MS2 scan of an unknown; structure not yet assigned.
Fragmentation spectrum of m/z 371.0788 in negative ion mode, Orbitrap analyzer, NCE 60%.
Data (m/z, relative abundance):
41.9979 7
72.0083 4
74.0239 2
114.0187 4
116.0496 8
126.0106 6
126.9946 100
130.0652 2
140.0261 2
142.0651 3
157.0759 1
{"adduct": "[M-H]-", "neutral_mass": "372.0877", "precursor_ion": "C19H16ClN2O4-", "fragments": "126.9946 C6H4ClO-, 116.0496 C8H6N-, 114.0187 C4H4NO3-, 72.0083 C2H2NO2-, 41.9979 CNO-", "diagnostic_ions": "74.0239 = glycinate, 41.9979 = cyanate", "formula": "C19H17ClN2O4", "rdbe": "12", "class": "Carboxylic acids and derivatives / Amino acids, peptides, and analogues", "groups": "carboxylic acid; amide; benzene ring; indole; aryl chloride", "smiles": "O=C(COc1ccc(Cl)cc1)NC(Cc1c[nH]c2ccccc12)C(=O)O"}
